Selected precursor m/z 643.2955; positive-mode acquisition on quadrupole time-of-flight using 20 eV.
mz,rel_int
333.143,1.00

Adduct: [2M+Na]+
Formula: C15H22N2O5
Fragments: 333.143 C15H22N2NaO5+
